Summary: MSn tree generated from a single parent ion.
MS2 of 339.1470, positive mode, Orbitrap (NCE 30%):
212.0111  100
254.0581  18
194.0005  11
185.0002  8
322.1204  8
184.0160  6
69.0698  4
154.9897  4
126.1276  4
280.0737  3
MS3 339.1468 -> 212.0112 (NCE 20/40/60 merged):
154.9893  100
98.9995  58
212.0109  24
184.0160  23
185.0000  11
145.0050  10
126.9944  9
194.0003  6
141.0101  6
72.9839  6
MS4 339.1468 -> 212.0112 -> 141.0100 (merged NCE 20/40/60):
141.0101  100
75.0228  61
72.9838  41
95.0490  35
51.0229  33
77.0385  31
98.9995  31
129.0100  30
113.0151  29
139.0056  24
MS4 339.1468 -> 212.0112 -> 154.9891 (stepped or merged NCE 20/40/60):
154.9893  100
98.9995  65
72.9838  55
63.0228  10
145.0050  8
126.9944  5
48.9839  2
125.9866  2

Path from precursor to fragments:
C17H24ClN2O3+ -(C8H17N)-> C9H7ClNO3+ -(C2HNO2)-> C7H6ClO+
C17H24ClN2O3+ -(C8H17N)-> C9H7ClNO3+ -(C2H3NO)-> C7H4ClO2+
- Give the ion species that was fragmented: [M+H]+
- Chemical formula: C17H23ClN2O3
- Annotated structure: c1cc(OCC(=O)N(C(C)C)C2CCCC2)c(C(N)=O)cc1Cl
